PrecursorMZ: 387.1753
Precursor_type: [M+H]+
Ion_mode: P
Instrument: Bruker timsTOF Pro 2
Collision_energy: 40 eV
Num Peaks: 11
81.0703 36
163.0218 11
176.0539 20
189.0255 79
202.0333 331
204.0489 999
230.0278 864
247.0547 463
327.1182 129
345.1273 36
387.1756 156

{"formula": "C21H26N2O3S", "smiles": "CC(C)OC1CCC(NC(=O)c2cnc(-c3ccc4c(c3)CCO4)s2)CC1"}
